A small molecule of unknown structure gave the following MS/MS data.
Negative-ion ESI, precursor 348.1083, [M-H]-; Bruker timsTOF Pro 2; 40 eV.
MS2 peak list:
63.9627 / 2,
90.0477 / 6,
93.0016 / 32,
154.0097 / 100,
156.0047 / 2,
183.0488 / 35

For [M-H]- the neutral molecule weighs 348.1083 + 1.0073 = 349.1156.
Mass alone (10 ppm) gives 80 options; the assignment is C18H20FNO3S, error +2.2 ppm, RDBE 9.
Peak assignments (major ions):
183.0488 C9H11O2S-, loss of C9H8FNO
93.0016 C2H5O2S-, loss of C16H14FNO
90.0477 C7H6-, loss of C11H13FNO3S
Fragment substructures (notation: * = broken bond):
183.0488 *Cc1cccc(S(=O)(=O)CC)c1
93.0016 *S(=O)(=O)CC
ID: CCS(=O)(=O)c1cccc(CC(=O)NCc2ccc(C)c(F)c2)c1  FORMULA: C18H20FNO3S
